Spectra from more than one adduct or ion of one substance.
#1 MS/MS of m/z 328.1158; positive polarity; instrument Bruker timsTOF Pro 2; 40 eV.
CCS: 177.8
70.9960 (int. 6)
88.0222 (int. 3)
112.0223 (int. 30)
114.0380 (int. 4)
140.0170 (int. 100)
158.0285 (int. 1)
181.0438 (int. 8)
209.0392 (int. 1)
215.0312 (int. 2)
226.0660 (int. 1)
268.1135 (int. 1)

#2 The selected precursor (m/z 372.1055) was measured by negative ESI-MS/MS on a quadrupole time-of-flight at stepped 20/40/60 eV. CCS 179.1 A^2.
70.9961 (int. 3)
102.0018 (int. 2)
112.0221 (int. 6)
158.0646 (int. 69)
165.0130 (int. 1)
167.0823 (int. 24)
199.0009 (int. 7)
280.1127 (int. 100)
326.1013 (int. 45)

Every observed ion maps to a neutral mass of 327.1085 from 328.1158 as [M+H]+, 327.1073 from 372.1055 as [M+HCOO]-.
FORMULA	C14H21N3O2S2
FRAGMENTS	from the [M+HCOO]- precursor, 326.1013 C14H20N3O2S2-; 280.1127 C13H18N3O2S-; 199.0009 C7H7N2OS2-; 167.0823 C8H11N2O2-; 158.0646 C7H12NOS-
SMILES	Cc1nc(C)c(C(=O)N2CSCC2C(=O)NC(C)(C)C)s1
